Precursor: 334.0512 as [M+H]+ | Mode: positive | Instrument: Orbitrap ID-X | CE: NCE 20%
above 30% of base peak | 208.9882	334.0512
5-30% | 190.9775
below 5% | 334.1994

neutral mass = 333.0436
candidate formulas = C12H16NO6PS (+1.0 ppm), C16H13Cl2N3O (+1.1 ppm), C17H10F3NOS (+1.2 ppm), C9H6F3N7O4 (+1.8 ppm); 44 CHNOPSFCl formulas within 5 ppm
formula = C16H13Cl2N3O
precursor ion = C16H14Cl2N3O+
groups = amide, benzene ring, pyrazole, aryl chloride
smiles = CCn1nc(C(=O)Nc2cccc3ccccc23)c(Cl)c1Cl
